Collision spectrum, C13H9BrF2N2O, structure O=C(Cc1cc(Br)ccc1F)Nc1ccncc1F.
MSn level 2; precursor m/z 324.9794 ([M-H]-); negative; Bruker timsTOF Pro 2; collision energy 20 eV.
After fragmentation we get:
78.9181 0.27 / 186.9563 0.58 / 256.9714 0.06 / 284.9664 1.00 /
304.9731 0.81 / 324.9794 0.17
